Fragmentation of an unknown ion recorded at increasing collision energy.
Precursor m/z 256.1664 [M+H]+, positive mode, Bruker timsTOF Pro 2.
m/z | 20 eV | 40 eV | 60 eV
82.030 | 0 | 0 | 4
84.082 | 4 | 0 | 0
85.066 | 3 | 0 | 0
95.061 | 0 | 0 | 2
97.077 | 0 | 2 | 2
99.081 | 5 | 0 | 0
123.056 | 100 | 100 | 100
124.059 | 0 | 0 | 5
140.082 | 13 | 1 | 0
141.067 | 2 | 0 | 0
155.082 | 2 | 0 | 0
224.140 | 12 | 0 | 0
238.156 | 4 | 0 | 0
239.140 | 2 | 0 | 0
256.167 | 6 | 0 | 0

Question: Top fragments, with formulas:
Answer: 224.140 C11H18N3O2+; 140.082 C6H10N3O+; 123.056 C6H7N2O+
Question: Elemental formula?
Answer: C12H21N3O3
Question: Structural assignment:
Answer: COCC(C)(CCO)NC(=O)c1cnn(C)c1C
Question: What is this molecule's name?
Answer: N-(4-hydroxy-1-methoxy-2-methylbutan-2-yl)-1,5-dimethyl-1H-pyrazole-4-carboxamide
